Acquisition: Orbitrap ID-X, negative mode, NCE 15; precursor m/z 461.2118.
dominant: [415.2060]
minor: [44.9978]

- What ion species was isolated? [M+HCOO]-
- Candidate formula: C23H32N2O3S
- Which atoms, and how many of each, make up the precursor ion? C24H33N2O5S-
- Top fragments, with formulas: 415.2060 C23H31N2O3S-
- Structure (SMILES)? CCc1cccc(CC)c1NC(=O)CCc1ccc(S(=O)(=O)NC(C)(C)C)cc1
